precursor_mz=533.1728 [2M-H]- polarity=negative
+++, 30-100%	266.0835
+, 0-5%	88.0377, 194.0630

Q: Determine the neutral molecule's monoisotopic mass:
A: 267.0907
Q: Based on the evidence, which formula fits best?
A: C13H14FNO4
Q: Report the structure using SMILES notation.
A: O=C(O)CCNC(=O)C1COc2ccc(F)cc2C1
Q: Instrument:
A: Bruker timsTOF Pro 2
Q: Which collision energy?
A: 20 eV
Q: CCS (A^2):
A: 219.1
